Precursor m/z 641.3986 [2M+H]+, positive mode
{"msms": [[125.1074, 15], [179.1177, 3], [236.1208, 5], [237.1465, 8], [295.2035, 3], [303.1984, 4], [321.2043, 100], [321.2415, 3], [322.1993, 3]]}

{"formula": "C15H24N6O2", "precursor_ion": "C30H49N12O4+", "smiles": "O=C(NCC1CN2CCN1CC2)c1cn(C2CCOCC2)nn1", "name": "N-({1,4-diazabicyclo[2.2.2]octan-2-yl}methyl)-1-(oxan-4-yl)-1H-1,2,3-triazole-4-carboxamide", "instrument": "Bruker timsTOF Pro 2", "collision_energy": "60 eV", "ccs": "252.0"}
